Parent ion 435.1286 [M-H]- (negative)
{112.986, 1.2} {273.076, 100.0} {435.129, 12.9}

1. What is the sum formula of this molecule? C21H24O10
2. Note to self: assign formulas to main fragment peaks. 273.076 C15H13O5-
3. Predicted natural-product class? Shikimates and Phenylpropanoids; Flavonoids
4. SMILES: O=C(CCc1ccc(O)cc1)c1c(O)cc(O)cc1OC1OC(CO)C(O)C(O)C1O
5. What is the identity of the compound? Phlorizin
6. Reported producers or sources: Malus pumila, Malus domestica, Punica granatum, among others
7. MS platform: Orbitrap ID-X
8. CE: NCE 15
